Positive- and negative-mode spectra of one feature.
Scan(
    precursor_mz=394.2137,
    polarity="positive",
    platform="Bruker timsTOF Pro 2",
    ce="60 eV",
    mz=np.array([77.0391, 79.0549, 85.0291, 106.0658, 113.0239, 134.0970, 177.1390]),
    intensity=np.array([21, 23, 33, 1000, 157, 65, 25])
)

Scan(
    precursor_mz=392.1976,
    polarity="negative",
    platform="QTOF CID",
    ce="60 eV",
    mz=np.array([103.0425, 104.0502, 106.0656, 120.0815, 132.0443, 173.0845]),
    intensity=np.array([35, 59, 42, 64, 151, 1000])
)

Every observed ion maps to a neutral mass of 393.2064 from 394.2137 as [M+H]+; 393.2049 from 392.1976 as [M-H]-.
{"formula": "C23H27N3O3", "fragments": "from the [M-H]- precursor, 173.0845 C11H11NO-; 132.0443 C8H6NO-; 120.0815 C8H10N-; 106.0656 C7H8N-; 104.0502 C7H6N-", "smiles": "Cc1cccc(N2CCN(Cc3ccc(NC(=O)C4CC4C(=O)O)cc3)CC2)c1", "name": "rac-(1R,2R)-2-[(4-{[4-(3-methylphenyl)piperazin-1-yl]methyl}phenyl)carbamoyl]cyclopropane-1-carboxylic acid"}
